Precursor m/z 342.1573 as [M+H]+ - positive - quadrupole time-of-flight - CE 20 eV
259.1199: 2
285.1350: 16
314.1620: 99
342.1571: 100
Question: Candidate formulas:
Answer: C17H19N5O3 (+3.6 ppm), C13H23F3N3O2P (+5.9 ppm), C14H25F2NO4S (+8.2 ppm), C10H24FN7OS2 (+9.5 ppm), C16H24ClF4N (-9.7 ppm); 43 CHNOPSFCl formulas within 10 ppm
Question: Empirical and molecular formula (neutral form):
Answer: C17H19N5O3
Question: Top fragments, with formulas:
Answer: 314.1620 C16H20N5O2+; 285.1350 C15H17N4O2+
Question: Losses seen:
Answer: CO (carbon monoxide) to 314.1620
Question: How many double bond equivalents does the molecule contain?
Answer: 11
Question: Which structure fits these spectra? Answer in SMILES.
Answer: O=C1CN(c2ccc(NC(=O)c3coc(C4CCC4)n3)cn2)CCN1
